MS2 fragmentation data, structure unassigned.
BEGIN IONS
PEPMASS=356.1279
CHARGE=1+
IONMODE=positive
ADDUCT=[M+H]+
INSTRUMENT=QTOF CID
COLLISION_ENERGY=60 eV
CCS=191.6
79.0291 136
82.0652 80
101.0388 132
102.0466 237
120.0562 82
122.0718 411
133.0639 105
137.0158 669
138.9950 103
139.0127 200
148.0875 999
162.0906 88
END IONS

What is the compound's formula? C18H18ClN5O. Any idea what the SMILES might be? Clc1ccc(-c2cnc(CN3CCN(c4ncccn4)CC3)o2)cc1. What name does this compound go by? 2-(4-{[5-(4-chlorophenyl)-1,3-oxazol-2-yl]methyl}piperazin-1-yl)pyrimidine.
